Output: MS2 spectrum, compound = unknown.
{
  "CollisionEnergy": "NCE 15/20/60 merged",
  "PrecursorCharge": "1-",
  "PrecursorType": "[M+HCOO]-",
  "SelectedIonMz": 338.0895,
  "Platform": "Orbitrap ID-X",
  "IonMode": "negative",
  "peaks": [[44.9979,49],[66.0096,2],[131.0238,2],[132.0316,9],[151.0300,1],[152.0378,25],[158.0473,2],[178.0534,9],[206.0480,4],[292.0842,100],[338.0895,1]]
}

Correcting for [M+HCOO]-, the parent compound comes out at 338.0895 - 44.9982 = 293.0913 Da.
Taking C12H12FN5O3 from the 18 candidates at 5 ppm (-3.8 ppm error, RDBE 9).
Fragments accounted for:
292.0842 C12H11FN5O3-, loss of formic acid from the adduct (CH2O2)
206.0480 C8H5FN5O-, loss of C5H8O4
178.0534 C7H5FN5-, loss of C6H8O5
152.0378 C5H3FN5-, loss of C8H10O5
132.0316 C5H2N5-, loss of C8H11FO5
Portions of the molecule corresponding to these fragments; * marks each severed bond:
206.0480 *C(O)CC(*)n1cnc2c(N)nc(F)nc21
178.0534 *CC(*)n1cnc2c(N)nc(F)nc21
152.0378 *n1cnc2c(N)nc(F)nc21
132.0316 *c1nc(N)c2ncn(*)c2n1
The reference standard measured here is Islatravir, C12H12FN5O3, c12nc(F)nc(N)c1ncn2C1CC(O)C(C#C)(CO)O1.
